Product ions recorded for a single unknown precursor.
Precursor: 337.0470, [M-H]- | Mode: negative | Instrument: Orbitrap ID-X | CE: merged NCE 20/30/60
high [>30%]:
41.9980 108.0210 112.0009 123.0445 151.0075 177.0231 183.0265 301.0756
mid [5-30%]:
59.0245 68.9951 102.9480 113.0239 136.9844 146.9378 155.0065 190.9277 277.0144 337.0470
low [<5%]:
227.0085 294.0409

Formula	C12H13F3N2O4S
Smiles	CCOC(=O)C1C(c2cccs2)NC(=O)NC1(O)C(F)(F)F
